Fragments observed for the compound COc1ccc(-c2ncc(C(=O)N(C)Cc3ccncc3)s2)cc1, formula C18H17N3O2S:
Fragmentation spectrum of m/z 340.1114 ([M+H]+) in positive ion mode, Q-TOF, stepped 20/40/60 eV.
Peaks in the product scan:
80.050/254 [C5H6N+]
93.057/71 [C6H7N+]
94.065/69 [C6H8N+]
107.061/75 [C6H7N2+]
121.076/707 [C7H9N2+]
133.053/183 [C8H7NO+]
190.033/346 [C10H8NOS+]
192.046/128
218.027/71 [C11H8NO2S+]
340.112/999 [C18H18N3O2S+]
CCS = 191.9
